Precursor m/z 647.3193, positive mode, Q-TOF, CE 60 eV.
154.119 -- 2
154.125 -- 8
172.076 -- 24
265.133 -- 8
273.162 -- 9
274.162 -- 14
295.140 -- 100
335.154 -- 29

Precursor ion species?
[2M+Na]+
Neutral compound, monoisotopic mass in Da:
312.1649
Deduce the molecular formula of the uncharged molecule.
C16H22F2N2O2
Q: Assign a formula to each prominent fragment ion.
335.154 C16H22F2N2NaO2+, 172.076 C11H10NO+
Connectivity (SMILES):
CC(C)CC(=O)NC1CCN(c2ccccc2OC(F)F)C1
